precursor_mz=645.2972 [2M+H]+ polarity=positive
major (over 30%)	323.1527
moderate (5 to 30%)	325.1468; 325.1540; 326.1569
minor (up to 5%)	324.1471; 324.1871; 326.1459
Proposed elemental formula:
C17H23ClN2O2
Instrument:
Bruker timsTOF Pro 2
Which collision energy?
20 eV
Collision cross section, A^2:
255.0
